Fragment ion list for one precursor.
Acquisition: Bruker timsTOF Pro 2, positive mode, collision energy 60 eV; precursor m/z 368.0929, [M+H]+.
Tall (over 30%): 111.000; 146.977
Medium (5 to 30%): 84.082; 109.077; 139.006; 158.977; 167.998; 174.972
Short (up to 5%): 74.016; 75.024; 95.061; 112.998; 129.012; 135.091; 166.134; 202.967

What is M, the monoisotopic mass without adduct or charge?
367.0854
The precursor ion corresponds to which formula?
C17H20Cl2N3O2+
Structurally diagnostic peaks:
84.082 = tetrahydropyridinium (piperidine type)
What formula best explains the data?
C17H19Cl2N3O2
Sum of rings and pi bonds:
9
Give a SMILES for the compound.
Cn1nccc1C1CCN(C(C(=O)O)c2ccc(Cl)c(Cl)c2)CC1
